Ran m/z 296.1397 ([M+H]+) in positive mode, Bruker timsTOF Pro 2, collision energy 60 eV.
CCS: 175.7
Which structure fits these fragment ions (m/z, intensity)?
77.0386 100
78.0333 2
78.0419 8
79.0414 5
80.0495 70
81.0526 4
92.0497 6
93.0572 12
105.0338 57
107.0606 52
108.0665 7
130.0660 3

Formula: C17H17N3O2
Smiles: O=C(NCc1ccncc1)C1CCN1C(=O)c1ccccc1
